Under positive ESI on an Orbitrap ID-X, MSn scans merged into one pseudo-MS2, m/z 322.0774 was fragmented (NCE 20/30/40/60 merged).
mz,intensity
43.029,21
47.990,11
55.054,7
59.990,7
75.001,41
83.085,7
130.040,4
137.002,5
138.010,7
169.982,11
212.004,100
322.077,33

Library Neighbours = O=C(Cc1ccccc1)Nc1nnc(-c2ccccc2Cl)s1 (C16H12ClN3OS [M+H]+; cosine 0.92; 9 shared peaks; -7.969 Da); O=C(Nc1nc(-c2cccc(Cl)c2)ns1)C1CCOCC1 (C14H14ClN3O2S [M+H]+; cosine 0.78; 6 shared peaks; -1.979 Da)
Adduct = [M+H]+
Neutral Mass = 321.0703
Candidate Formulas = C14H16N3O2PS (+0.1 ppm), C15H16ClN3OS (-0.4 ppm), C8H15F4N5S2 (-1.2 ppm), C11H15NO10 (+1.6 ppm), C17H17Cl2NO (+4.4 ppm); 33 CHNOPSFCl formulas within 5 ppm
Formula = C15H16ClN3OS
Fragments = 212.004 C8H7ClN3S+, 83.085 C6H11+, 55.054 C4H7+
Smiles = O=C(Nc1nnc(-c2ccccc2Cl)s1)C1CCCCC1
